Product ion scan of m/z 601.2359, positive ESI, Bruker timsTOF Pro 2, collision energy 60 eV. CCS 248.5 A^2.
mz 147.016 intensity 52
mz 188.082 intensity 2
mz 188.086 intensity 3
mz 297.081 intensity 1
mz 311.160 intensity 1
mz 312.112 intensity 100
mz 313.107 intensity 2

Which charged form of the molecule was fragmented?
[2M+Na]+
What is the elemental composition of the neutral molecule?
C15H16FN3O2
Elemental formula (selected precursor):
C30H32F2N6NaO4+
Determine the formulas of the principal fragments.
312.112 C15H16FN3NaO2+, 147.016 C5H4N2NaO2+
Any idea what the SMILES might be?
c1ccc(F)c2c1CCN(C(=O)Nc1cc(C)on1)C2C
